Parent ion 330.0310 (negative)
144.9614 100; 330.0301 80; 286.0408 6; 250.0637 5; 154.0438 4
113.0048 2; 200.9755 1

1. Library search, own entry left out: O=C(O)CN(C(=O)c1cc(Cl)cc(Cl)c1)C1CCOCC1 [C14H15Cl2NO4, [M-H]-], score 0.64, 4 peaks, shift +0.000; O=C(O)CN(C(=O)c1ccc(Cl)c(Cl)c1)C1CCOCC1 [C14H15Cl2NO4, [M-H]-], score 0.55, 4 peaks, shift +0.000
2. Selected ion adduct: [M-H]-
3. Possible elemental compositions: C14H15Cl2NO4 (+1.4 ppm), C12H17Cl2F2NOS (+2.1 ppm), C18H9N3O2S (-9.9 ppm); 89 CHNOPSFCl formulas within 10 ppm
4. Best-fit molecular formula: C14H15Cl2NO4
5. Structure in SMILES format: O=C(O)CN(C(=O)c1ccc(Cl)cc1Cl)C1CCOCC1
6. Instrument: Bruker timsTOF Pro 2
7. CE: 20/40/60 eV combined
8. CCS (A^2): 174.8
